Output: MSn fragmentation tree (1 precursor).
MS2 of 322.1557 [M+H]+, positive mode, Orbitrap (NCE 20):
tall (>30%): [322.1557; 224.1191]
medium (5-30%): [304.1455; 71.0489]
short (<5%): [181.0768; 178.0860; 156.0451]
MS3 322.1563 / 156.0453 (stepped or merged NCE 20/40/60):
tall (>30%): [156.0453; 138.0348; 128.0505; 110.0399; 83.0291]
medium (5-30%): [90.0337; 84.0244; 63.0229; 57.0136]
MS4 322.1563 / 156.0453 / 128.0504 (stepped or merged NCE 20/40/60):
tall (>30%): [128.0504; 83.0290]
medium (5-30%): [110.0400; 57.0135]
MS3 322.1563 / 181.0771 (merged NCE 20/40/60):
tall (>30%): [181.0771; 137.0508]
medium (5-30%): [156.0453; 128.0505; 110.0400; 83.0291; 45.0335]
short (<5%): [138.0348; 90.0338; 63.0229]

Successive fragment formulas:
C16H21FN3O3+, minus C7H11NO2 gives C9H10FN2O+
1. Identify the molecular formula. C16H20FN3O3
2. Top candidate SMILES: Cc1cnc(C(=O)N2CCN(C(=O)C3CCCO3)CC2)c(F)c1
